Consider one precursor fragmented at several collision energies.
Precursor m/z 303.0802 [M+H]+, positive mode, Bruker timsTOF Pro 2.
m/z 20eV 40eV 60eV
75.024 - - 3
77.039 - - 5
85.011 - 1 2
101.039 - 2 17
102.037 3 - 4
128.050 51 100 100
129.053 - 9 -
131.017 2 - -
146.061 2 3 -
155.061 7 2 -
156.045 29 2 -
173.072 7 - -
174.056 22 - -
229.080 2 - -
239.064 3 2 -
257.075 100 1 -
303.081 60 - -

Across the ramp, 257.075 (C14H13N2OS+) is the base peak at the low end and 128.050 (C9H6N+) at the high end.
fragments: 257.075 C14H13N2OS+; 156.045 C10H6NO+; 128.050 C9H6N+
formula: C15H14N2O3S
smiles: O=C(NC1(C(=O)O)CCSC1)c1nccc2ccccc12
